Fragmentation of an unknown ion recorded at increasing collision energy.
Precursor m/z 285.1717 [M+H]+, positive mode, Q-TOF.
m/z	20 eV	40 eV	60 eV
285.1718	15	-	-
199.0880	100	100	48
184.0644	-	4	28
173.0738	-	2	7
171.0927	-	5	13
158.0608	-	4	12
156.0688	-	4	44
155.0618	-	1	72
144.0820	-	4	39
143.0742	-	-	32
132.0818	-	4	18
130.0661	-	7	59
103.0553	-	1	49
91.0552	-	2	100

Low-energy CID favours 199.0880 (C12H11N2O+), whereas high-energy CID favours 91.0552 (C7H7+).
Fragmentation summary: 199.0880 C12H11N2O+, 184.0644 C11H8N2O+, 171.0927 C11H11N2+, 156.0688 C10H8N2+, 155.0618 C10H7N2+, 91.0552 C7H7+
Best-fit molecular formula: C16H20N4O
What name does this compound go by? (3S)-1-[5-methyl-1-(2-methylphenyl)-1H-pyrazole-4-carbonyl]pyrrolidin-3-amine
Any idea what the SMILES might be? Cc1ccccc1-n1ncc(C(=O)N2CCC(N)C2)c1C
